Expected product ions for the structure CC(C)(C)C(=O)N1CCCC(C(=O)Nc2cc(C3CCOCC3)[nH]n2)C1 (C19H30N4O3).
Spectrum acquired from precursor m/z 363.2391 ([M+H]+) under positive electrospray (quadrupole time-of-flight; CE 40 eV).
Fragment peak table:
strong (>30%): 168.1388 196.1337
medium (5-30%): 84.0817 112.0766 168.1138 261.1714
weak (<5%): 85.0656 150.1036 178.0976 180.1126
